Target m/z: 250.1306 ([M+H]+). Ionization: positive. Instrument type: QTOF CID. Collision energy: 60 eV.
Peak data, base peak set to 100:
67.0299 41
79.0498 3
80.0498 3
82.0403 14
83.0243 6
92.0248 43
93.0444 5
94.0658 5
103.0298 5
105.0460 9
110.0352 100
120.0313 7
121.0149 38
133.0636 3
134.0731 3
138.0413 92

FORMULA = C11H15N5O2
RDBE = 7
GROUPS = alcohol, pyrimidine
SMILES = CCn1nnc2c(=O)n(CC3(O)CCC3)cnc21
NAME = 3-ethyl-6-[(1-hydroxycyclobutyl)methyl]-3H,6H,7H-[1,2,3]triazolo[4,5-d]pyrimidin-7-one
